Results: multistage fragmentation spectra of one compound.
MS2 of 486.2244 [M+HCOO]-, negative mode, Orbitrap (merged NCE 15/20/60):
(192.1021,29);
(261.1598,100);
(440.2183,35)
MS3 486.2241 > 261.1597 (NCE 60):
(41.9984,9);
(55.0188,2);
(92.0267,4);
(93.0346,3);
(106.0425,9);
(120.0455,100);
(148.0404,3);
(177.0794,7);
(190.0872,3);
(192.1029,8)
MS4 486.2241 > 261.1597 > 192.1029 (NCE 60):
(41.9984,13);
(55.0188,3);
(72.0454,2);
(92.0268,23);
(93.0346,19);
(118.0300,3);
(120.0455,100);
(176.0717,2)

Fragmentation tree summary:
C25H32N3O7- -(C10H11NO5)-> C15H21N2O2- -(C4H7N)-> C11H14NO2-
Q: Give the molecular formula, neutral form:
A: C24H31N3O5
Q: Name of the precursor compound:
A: N1-(3,5-DIMETHOXYPHENYL)-N3-[(3-METHOXYPHENYL)METHYL]-3-METHYLPIPERIDINE-1,3-DICARBOXAMIDE
Q: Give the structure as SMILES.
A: c1ccc(OC)cc1CNC(=O)C1(C)CCCN(C(=O)Nc2cc(OC)cc(OC)c2)C1
